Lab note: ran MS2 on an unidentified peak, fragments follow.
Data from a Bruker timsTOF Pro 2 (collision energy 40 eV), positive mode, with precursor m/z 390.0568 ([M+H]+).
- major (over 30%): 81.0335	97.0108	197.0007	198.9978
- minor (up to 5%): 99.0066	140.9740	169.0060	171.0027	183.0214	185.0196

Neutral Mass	389.0489
Formula	C19H16ClNO4S
Smiles	O=C(c1cc(Cl)c2c(c1)OCCO2)N(Cc1ccco1)Cc1cccs1
